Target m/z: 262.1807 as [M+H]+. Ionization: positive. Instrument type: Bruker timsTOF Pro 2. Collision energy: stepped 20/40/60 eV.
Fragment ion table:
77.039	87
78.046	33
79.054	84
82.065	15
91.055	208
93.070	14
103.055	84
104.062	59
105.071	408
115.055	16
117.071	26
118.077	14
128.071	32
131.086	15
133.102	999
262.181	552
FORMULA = C16H23NO2
FRAGMENTS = 133.102 C10H13+, 105.071 C8H9+, 103.055 C8H7+, 91.055 C7H7+, 77.039 C6H5+
DIAGNOSTIC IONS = 91.055 = benzyl/tropylium, 77.039 = phenyl
GROUPS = carboxylic acid, tertiary amine, benzene ring, piperidine
SMILES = CCCc1cccc(CN2CCC(C(=O)O)CC2)c1
NAME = 1-[(3-propylphenyl)methyl]piperidine-4-carboxylic acid
